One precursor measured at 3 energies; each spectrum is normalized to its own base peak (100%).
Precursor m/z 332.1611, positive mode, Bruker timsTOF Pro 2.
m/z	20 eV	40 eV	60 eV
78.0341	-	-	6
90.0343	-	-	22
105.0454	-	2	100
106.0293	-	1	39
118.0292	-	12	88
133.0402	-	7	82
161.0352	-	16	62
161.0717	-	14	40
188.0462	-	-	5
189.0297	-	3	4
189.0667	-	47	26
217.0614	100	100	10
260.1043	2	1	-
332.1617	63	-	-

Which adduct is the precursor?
[M+H]+
Give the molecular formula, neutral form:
C17H21N3O4
Canonical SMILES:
CCC1COCCN1C(=O)c1ccc2c(=O)n(CC)c(=O)[nH]c2c1
